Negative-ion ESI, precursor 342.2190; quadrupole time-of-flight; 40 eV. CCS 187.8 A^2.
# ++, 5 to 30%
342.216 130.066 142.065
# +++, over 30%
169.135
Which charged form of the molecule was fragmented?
[M-H]-
State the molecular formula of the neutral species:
C20H29N3O2
Identify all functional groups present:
amide; tertiary amine; benzene ring
Annotated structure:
CC(=O)Nc1cccc2c1CCN(C(=O)C(C)N1CCCCCC1)C2
Chemical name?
N-{2-[2-(azepan-1-yl)propanoyl]-1,2,3,4-tetrahydroisoquinolin-5-yl}acetamide
